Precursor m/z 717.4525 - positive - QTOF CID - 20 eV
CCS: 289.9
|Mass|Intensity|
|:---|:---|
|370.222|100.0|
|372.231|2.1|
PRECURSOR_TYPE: [2M+Na]+
Based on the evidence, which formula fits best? C18H29N5O2
